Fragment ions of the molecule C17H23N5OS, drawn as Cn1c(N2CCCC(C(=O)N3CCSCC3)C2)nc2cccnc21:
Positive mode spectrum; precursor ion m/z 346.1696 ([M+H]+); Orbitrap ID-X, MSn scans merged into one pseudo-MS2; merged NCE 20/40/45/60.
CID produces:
HIGH (>30%) | 150.066 243.124 [C13H15N4O+] 346.169 [C17H24N5OS+]
MID (5-30%) | 53.039 [C4H5+] 67.054 [C5H7+] 94.065 [C6H8N+]
LOW (<5%) | 42.034 [C2H4N+] 65.038 [C5H5+] 95.049 [C6H7O+] 107.048 133.063 [C7H7N3+] 135.043 187.098 [C10H11N4+] 198.095 [C10H16NOS+] 215.129 [C12H15N4+] 225.114 [C13H13N4+]
